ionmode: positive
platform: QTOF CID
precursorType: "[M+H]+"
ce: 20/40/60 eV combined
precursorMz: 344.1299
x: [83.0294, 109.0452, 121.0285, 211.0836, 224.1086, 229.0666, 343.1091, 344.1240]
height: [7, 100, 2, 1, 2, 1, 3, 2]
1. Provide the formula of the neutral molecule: C19H18FNO4
2. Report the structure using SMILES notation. O=C(O)C1CCN(C(=O)c2ccccc2OCc2ccc(F)cc2)C1
